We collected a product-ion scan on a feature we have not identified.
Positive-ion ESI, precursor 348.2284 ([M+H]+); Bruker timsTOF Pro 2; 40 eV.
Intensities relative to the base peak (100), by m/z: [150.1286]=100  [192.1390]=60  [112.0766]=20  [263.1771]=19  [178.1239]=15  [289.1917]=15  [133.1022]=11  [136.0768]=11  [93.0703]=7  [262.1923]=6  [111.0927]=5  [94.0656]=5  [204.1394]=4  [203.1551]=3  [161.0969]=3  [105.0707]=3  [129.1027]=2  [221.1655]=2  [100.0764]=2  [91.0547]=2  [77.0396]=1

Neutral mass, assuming [M+H]+: 348.2284 - 1.0073 = 347.2211 Da.
Mass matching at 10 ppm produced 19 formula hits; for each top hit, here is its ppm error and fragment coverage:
C19H29N3O3 +0.7 ppm, 100%
C12H26FN9O2 +5.1 ppm, 99%
C15H25N9O +8.4 ppm, 100%
C15H25N9O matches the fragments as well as C19H29N3O3; still, the formula is C19H29N3O3 (+0.7 ppm, RDBE 7).
Annotated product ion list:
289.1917 C17H25N2O2+, loss of C2H5NO
263.1771 C15H23N2O2+, loss of C4H7NO
262.1923 C15H24N3O+, loss of C4H6O2
192.1390 C12H18NO+, loss of C7H12N2O2
178.1239 C11H16NO+, loss of C8H14N2O2
150.1286 C10H16N+, loss of C9H14N2O3
136.0768 C8H10NO+, loss of C11H20N2O2
133.1022 C10H13+, loss of C9H17N3O3
112.0766 C6H10NO+, loss of C13H20N2O2
The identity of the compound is CC(=O)NC12CC3CC(C1)CC(C(=O)NCCNC(=O)C1CC1)(C3)C2, formula C19H29N3O3.
